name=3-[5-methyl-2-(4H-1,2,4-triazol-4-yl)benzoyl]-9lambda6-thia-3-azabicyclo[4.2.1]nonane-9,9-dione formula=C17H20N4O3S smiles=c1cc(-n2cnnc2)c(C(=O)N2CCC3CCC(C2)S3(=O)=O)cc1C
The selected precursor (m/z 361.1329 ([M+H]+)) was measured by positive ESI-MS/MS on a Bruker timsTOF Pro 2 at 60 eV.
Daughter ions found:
186.067 57 C10H8N3O+
159.056 100
158.069 2
144.045 27 C9H6NO+
143.061 4 C9H7N2+
131.061 14
130.066 6 C9H8N+
116.050 8 C8H6N+
104.050 48 C7H6N+
103.055 3 C8H7+
89.039 2 C7H5+
77.039 12 C6H5+
Collision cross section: 180.5
